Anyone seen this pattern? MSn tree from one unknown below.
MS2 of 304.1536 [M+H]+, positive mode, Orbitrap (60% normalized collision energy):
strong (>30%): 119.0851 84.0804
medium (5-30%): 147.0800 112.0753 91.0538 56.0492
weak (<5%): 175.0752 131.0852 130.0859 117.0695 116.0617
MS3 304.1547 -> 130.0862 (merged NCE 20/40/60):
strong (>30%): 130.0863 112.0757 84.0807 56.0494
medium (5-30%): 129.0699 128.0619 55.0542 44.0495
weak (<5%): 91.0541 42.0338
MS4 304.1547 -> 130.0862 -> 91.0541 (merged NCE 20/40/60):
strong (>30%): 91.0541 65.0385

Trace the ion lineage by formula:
C17H22NO4+ -(C11H10O2)-> C6H12NO2+
FORMULA: C17H21NO4
SMILES: Cc1cc2c(cc1C)OC(C(=O)N1CCCC(C(=O)O)C1)C2
